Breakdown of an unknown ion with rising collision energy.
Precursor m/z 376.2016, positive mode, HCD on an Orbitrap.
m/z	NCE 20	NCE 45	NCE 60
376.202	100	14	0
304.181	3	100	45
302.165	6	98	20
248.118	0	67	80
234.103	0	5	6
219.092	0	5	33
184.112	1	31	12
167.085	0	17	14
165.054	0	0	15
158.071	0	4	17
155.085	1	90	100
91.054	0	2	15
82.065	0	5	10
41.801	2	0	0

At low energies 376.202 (C23H26N3O2+) dominates the spectrum; 155.085 (C12H11+) does so at high energies.
Question: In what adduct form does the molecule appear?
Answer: [M+H]+
Question: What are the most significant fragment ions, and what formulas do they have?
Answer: 304.181 C20H22N3+; 302.165 C20H20N3+; 158.071 C9H8N3+; 155.085 C12H11+; 91.054 C7H7+; 82.065 C5H8N+
Question: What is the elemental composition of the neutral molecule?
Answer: C23H25N3O2
Question: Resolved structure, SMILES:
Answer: CCOC(=O)c1nc(N2CCC(Cc3ccccc3)CC2)c2ccccc2n1
Question: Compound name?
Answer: ethyl 4-(4-benzylpiperidin-1-yl)quinazoline-2-carboxylate
